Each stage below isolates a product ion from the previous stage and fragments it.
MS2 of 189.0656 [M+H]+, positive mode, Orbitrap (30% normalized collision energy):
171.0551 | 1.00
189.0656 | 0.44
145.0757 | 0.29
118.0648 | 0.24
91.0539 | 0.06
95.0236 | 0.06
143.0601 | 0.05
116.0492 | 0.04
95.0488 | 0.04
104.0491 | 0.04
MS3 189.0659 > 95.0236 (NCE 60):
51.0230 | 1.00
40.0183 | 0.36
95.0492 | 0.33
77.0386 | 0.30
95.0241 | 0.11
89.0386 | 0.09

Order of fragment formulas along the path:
C10H9N2O2+ -(C6H6O)-> C4H3N2O+
{"formula": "C10H8N2O2", "smiles": "OC(=O)c1ccnn1-c1ccccc1"}
